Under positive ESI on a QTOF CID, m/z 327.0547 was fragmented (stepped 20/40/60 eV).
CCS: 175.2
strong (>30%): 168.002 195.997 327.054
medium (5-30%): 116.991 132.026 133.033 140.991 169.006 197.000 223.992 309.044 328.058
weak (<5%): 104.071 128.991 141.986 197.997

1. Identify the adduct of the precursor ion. [M+H]+
2. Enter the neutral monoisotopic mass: 326.0470
3. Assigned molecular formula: C14H12ClFN2O4
4. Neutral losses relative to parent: H2O (water) to 309.044
5. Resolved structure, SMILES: c1(-c2cccc(Cl)c2F)cc(C(=O)N2CC(O)C(O)C2)on1
